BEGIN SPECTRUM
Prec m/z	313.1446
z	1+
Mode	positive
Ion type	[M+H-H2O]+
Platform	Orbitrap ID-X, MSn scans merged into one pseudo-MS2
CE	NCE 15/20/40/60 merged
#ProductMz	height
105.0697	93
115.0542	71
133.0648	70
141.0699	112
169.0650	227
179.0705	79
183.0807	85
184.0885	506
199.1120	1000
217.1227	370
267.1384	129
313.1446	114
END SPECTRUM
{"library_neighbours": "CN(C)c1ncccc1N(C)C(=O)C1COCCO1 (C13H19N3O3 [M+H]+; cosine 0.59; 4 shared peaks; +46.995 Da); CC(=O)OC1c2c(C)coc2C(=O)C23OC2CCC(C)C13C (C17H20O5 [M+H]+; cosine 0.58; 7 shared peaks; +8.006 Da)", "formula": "C19H22O5", "fragments": "267.1384 C18H19O2+, 217.1227 C14H17O2+, 199.1120 C14H15O+, 184.0885 C13H12O+, 169.0650 C12H9O+", "name": "5'-(furan-3-yl)-4a-hydroxy-4,7-dimethylspiro[5,6,7,8a-tetrahydro-1H-naphthalene-8,3'-oxolane]-2,2'-dione", "smiles": "CC1=CC(=O)CC2C1(O)CCC(C)C21CC(c2ccoc2)OC1=O", "reported_from": "Croton schiedeanus"}
